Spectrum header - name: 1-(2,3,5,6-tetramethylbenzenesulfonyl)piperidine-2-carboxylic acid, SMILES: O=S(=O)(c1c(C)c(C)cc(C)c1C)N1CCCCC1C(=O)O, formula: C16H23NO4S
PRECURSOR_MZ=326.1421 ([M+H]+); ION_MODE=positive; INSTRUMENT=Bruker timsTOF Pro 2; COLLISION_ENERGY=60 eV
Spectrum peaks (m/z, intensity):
77.038 293 C6H5+
79.054 296 C6H7+
84.081 651 C5H10N+
91.054 706
93.070 133
103.054 186
105.070 999
115.054 307 C9H7+
117.070 495 C9H9+
118.077 357 C9H10+
131.086 141 C10H11+
133.102 617 C10H13+
